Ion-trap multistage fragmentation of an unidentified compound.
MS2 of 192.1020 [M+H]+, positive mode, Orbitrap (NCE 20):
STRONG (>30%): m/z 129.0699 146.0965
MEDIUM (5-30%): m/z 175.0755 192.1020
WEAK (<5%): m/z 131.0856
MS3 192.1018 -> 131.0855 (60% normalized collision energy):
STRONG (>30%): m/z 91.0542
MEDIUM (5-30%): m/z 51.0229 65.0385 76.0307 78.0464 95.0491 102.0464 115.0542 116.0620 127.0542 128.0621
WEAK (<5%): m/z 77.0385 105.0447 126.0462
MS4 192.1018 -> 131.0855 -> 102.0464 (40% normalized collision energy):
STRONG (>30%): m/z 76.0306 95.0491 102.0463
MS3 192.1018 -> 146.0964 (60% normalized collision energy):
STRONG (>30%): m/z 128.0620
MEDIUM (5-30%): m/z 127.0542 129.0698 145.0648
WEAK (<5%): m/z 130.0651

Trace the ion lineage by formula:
C11H14NO2+ -(CH3NO2)-> C10H11+ -(C2H5)-> C8H6+
C11H14NO2+ -(CH2O2)-> C10H12N+
FORMULA: C11H13NO2
SMILES: NC1(C(=O)O)CCc2ccccc2C1
